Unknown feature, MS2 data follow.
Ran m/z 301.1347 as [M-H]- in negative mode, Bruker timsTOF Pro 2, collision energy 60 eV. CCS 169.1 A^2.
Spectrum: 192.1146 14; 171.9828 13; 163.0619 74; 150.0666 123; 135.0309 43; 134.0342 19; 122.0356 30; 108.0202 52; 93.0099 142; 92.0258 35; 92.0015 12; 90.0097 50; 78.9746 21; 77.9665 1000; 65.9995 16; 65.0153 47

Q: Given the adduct [M-H]-, what is the neutral mass? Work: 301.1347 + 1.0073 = 302.1420 Da.
Of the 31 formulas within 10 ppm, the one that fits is C12H22N4O3S (+2.4 ppm, RDBE 4).
Fragment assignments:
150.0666 C7H8N3O-, loss of C5H13NO2S
93.0099 C4HN2O-, loss of C8H20N2O2S
77.9665 NO2S-, loss of C12H21N3O
65.0153 C3HN2-, loss of C9H20N2O3S
Give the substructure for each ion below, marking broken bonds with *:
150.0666 *CN(CC)C(=O)c1c[nH]nc1*
93.0099 *C(=O)c1c[nH]nc1*
77.9665 *S(N)(=O)=O
65.0153 *c1c[nH]nc1*
Structure: CCC(CC)CN(CC)C(=O)c1c[nH]nc1S(N)(=O)=O (C12H22N4O3S).
